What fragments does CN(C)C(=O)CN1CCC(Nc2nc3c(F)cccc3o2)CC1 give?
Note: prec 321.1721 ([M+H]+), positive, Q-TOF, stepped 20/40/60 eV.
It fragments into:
+++ [> 30 %] | 96.0813 [C6H10N+] 205.0777 [C11H10FN2O+] 248.1200 [C13H15FN3O+] 321.1730 [C16H22FN4O2+]
++ [5–30 %] | 153.0467 [C7H6FN2O+] 169.1342 [C9H17N2O+]
+ [≤ 5 %] | 115.0871 [C5H11N2O+] 152.0512 165.0465 [C8H6FN2O+] 167.1185 [C9H15N2O+] 177.0462 [C9H6FN2O+]
CCS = 170.9
